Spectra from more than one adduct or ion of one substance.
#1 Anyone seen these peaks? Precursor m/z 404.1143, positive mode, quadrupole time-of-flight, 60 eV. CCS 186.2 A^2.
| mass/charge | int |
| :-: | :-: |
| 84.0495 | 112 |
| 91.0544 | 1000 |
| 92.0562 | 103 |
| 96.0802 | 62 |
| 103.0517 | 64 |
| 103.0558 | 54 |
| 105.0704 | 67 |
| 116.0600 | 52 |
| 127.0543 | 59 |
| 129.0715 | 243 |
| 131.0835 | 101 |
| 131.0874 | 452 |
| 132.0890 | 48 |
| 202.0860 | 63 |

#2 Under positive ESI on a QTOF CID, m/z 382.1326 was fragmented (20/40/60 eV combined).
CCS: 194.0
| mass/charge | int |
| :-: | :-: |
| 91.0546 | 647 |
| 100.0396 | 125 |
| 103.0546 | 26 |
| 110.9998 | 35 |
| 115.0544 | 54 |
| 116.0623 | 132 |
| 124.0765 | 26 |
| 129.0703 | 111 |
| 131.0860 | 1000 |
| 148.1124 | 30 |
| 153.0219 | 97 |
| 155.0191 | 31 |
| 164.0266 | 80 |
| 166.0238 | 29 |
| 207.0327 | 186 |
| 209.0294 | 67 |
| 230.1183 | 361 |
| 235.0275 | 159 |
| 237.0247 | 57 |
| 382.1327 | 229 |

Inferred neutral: 381.1251 from 404.1143 as [M+Na]+; 381.1253 from 382.1326 as [M+H]+
Best-fit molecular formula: C21H20ClN3O2. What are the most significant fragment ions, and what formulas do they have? from the [M+Na]+ precursor, 131.0874 C10H11+, 129.0715 C10H9+, 105.0704 C8H9+, 96.0802 C6H10N+, 91.0544 C7H7+. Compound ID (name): 1-(2-benzylazetidin-1-yl)-3-[3-(4-chlorophenyl)-1,2,4-oxadiazol-5-yl]propan-1-one. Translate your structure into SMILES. O=C(CCc1nc(-c2ccc(Cl)cc2)no1)N1CCC1Cc1ccccc1.
